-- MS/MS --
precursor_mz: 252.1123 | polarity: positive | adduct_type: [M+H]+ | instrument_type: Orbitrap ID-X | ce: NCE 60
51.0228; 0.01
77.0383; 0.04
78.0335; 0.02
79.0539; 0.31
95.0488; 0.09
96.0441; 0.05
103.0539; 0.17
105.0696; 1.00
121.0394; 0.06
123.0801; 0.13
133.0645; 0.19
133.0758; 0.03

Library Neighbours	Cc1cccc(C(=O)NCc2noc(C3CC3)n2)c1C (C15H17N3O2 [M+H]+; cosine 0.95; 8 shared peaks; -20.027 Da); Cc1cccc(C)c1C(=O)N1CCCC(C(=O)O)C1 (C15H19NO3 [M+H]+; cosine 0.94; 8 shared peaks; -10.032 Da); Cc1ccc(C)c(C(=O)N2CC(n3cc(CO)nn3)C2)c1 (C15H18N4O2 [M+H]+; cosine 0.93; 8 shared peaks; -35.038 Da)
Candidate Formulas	C7H17N5O3S (-0.7 ppm), C7H14F5N3O (-2.7 ppm), C8H10FN9 (+2.8 ppm), C15H13N3O (-3.3 ppm), C7H15ClFN7 (-4.5 ppm); 6 CHNOPSFCl formulas within 5 ppm
Formula	C15H13N3O
Fragments	105.0696 C8H9+; 103.0539 C8H7+; 77.0383 C6H5+
Smiles	Cc1ccc(C)c(-c2nc(-c3ccccn3)no2)c1
